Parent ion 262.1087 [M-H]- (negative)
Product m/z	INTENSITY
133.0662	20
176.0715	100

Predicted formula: C14H17NO4. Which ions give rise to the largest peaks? 176.0715 C10H10NO2-, 133.0662 C9H9O-. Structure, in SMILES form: C(C)(CNC(=O)c1ccc2c(c1)CCOC2)C(=O)O. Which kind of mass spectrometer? Bruker timsTOF Pro 2. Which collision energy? 40 eV. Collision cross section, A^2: 168.7.
